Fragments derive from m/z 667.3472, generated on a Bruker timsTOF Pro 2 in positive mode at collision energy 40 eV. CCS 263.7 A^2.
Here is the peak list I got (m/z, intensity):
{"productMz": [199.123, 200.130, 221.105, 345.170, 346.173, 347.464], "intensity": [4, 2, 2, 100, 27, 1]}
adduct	[2M+Na]+
neutral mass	322.1794
formula	C19H22N4O
fragments	345.170 C19H22N4NaO+, 199.123 C13H15N2+
rdbe	11
smiles	N#Cc1ccccc1CN1CCCCC1c1nnc(C2CCC2)o1
